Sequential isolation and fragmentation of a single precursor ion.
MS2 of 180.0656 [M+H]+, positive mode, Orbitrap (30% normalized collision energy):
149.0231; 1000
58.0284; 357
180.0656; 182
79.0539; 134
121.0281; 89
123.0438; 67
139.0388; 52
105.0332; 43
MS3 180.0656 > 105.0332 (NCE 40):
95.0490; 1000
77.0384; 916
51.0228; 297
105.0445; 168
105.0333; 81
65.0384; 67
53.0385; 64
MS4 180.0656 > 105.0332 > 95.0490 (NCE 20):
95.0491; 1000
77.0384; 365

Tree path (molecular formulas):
C9H10NO3+ -(C2H5NO2)-> C7H5O+
- Predicted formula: C9H9NO3
- Tentative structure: CNC(=O)c1cccc(C(=O)O)c1
- Molecule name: 3-(methylcarbamoyl)benzoic Acid
